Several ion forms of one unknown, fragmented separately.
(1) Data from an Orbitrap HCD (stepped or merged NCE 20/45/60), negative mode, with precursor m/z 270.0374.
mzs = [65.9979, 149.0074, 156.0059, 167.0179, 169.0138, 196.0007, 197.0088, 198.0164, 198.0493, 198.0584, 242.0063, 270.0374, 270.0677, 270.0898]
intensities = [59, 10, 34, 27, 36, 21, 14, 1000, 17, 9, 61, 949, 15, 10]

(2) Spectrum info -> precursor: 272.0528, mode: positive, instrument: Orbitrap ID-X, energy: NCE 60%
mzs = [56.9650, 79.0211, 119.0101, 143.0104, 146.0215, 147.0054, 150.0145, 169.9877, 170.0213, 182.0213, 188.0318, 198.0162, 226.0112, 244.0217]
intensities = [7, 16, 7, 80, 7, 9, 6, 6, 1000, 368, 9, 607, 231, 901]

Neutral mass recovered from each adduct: 271.0447 from 270.0374 as [M-H]-, 271.0455 from 272.0528 as [M+H]+.
Q: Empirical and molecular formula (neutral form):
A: C12H8F3NO3
Q: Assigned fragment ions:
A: from the [M+H]+ precursor, 244.0217 C10H5F3NO3+; 226.0112 C10H3F3NO2+; 198.0162 C9H3F3NO+; 182.0213 C9H3F3N+; 170.0213 C8H3F3N+
Q: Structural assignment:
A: CCOC(=O)c1c[nH]c2c(F)c(F)c(F)cc2c1=O
